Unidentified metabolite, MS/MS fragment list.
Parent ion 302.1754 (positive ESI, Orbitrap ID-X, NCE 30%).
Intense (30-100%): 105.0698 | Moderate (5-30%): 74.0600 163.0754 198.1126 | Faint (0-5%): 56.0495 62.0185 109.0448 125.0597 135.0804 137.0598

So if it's [M+H]+, the molecule itself is 302.1754 - 1.0073 = 301.1681 Da.
Mass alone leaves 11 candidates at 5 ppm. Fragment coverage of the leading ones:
C18H23NO3 +1.1 ppm, 98%
C11H23N7OS -1.2 ppm, 75%
C16H25F2NS +1.8 ppm, 80%
C15H24FNO4 -2.7 ppm, 91%
C12H24N5O2P +4.5 ppm, 86%
C18H23NO3 explains the most fragment signal, so it is taken as the formula (+1.1 ppm, 8 rings plus double bonds).
Diagnostic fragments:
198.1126 C10H16NO3+, loss of C8H8
163.0754 C10H11O2+, loss of C8H13NO
137.0598 C8H9O2+, loss of C10H15NO
125.0597 C7H9O2+, loss of C11H15NO
105.0698 C8H9+, loss of C10H15NO3
74.0600 C3H8NO+, loss of C15H16O2
56.0495 C3H6N+, loss of C15H18O3
Fragment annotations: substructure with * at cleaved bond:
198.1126 *NCC(O)COc1cccc(OC)c1
163.0754 *CC(*)COc1cccc(OC)c1
137.0598 *COc1cccc(OC)c1
125.0597 *Oc1cccc(OC)c1
Everything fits COc1cccc(OCC(O)CNC(C)c2ccccc2)c1, a C18H23NO3 molecule.
